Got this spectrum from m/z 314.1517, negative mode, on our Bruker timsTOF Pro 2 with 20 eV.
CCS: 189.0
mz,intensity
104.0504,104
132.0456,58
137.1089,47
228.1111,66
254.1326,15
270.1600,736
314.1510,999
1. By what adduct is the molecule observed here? [M-H]-
2. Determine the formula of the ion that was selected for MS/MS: C17H20N3O3-
3. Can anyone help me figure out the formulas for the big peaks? 270.1600 C16H20N3O-, 132.0456 C8H6NO-, 104.0504 C7H6N-
4. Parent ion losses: CO2 (carbon dioxide) to 270.1600
5. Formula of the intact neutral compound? C17H21N3O3
6. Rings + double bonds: 9
7. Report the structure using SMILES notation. CCCn1nc(C)c(C(=O)NCc2cccc(C(=O)O)c2)c1C
8. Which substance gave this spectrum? 3-{[(3,5-dimethyl-1-propyl-1H-pyrazol-4-yl)formamido]methyl}benzoic acid
